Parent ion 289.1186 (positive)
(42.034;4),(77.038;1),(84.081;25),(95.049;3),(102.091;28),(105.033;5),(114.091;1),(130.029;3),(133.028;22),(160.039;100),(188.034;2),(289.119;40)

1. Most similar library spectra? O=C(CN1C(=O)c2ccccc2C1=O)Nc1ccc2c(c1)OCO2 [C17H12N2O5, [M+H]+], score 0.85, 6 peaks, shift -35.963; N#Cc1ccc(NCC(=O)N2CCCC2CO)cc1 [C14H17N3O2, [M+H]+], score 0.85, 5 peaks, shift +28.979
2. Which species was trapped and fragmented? [M+H]+
3. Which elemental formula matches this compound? C15H16N2O4
4. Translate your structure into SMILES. CCC1(O)CN(C(=O)CN2C(=O)c3ccccc3C2=O)C1
5. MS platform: Orbitrap ID-X
6. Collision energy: merged NCE 20/30/60
